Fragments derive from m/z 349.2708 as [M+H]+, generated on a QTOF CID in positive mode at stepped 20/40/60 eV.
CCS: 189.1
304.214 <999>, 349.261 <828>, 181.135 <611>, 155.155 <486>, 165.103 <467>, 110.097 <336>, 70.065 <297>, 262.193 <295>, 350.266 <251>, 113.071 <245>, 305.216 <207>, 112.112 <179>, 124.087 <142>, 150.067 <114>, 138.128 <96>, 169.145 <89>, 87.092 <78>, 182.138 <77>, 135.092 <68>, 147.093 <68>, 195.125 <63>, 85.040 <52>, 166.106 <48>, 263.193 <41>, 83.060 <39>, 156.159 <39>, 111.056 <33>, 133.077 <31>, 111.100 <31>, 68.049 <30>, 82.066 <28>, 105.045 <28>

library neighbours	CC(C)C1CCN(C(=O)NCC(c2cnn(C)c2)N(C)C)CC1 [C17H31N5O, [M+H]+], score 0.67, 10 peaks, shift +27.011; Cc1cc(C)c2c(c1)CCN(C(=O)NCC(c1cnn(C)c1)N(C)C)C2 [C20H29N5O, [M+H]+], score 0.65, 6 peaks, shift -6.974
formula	C18H32N6O
precursor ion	C18H33N6O+
fragments	304.214 C16H26N5O+; 181.135 C10H17N2O+; 155.155 C9H19N2+
neutral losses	C2H7N (dimethylamine or ethylamine) to 304.214
smiles	CN(C)C(CNC(=O)NC1CCN(C2CCCC2)C1)c1cnn(C)c1
